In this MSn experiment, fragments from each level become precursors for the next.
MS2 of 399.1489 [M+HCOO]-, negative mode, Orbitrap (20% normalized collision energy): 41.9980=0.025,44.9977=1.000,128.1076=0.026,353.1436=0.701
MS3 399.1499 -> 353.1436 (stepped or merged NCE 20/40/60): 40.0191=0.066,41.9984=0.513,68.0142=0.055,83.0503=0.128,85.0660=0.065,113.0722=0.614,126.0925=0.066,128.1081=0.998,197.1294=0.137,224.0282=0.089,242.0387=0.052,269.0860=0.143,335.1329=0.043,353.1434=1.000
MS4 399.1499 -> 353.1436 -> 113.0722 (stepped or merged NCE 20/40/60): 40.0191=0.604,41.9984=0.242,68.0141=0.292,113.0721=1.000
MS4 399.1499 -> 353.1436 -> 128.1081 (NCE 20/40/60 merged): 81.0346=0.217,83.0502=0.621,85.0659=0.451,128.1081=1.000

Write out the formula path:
C19H25ClFN2O4- -(CH2O2)-> C18H23ClFN2O2- -(C13H14ClFO)-> C5H9N2O-
C19H25ClFN2O4- -(CH2O2)-> C18H23ClFN2O2- -(C11H9ClFNO)-> C7H14NO-
Question: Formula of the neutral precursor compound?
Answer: C18H24ClFN2O2
Question: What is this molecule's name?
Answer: 3-[3-(3-chloro-4-fluorophenyl)cyclobutyl]-1-[(1-hydroxycyclopentyl)methyl]-1-methylurea
Question: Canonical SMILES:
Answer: CN(CC1(O)CCCC1)C(=O)NC1CC(c2ccc(F)c(Cl)c2)C1
